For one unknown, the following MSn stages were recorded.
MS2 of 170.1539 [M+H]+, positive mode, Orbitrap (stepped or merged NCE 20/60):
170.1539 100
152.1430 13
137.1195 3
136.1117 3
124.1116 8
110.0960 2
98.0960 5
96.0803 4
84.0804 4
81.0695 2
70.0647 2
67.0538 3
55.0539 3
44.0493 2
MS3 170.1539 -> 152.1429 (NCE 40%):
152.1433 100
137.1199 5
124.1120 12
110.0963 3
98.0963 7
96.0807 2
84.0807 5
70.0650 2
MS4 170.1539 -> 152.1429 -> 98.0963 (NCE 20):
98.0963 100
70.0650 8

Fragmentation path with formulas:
C10H20NO+ -(H2O)-> C10H18N+ -(C4H6)-> C6H12N+
formula: C10H19NO
np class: Alkaloids; Lysine alkaloids
name: Lupinine
smiles: OCC1CCCN2CCCCC12
